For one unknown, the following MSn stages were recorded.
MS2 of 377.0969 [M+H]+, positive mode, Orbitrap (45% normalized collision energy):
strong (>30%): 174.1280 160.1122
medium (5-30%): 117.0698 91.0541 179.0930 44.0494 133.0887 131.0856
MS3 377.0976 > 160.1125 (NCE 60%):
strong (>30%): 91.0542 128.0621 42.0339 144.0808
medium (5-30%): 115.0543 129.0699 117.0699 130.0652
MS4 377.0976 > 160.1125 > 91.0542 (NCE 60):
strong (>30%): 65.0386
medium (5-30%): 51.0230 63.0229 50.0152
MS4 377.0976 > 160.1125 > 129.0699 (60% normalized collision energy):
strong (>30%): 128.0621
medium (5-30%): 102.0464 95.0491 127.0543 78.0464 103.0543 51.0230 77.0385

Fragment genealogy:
C17H22BrN4O+ -(C6H8BrN3O)-> C11H14N+ -(C4H7N)-> C7H7+
C17H22BrN4O+ -(C6H8BrN3O)-> C11H14N+ -(CH5N)-> C10H9+
From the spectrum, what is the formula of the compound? C17H21BrN4O
Structure, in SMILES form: CN1CC(Nc2cnn(C)c(=O)c2Br)CC(c2ccccc2)C1
